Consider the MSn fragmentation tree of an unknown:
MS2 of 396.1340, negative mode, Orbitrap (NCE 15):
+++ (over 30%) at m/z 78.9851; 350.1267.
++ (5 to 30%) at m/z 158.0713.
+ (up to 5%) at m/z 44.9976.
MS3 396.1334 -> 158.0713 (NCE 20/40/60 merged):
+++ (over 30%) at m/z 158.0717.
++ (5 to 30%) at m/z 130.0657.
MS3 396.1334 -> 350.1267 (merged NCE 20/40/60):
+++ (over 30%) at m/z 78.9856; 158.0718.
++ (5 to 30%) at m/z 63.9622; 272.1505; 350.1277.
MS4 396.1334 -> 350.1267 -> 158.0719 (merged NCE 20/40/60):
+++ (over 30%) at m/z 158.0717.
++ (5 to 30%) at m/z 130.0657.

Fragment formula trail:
C16H22N5O5S- -(CH2O2)-> C15H20N5O3S-
Adduct: [M+HCOO]-
Formula: C15H21N5O3S
Smiles: Cc1cc(-c2ccncc2)nn1CCNC(=O)CN(C)S(C)(=O)=O
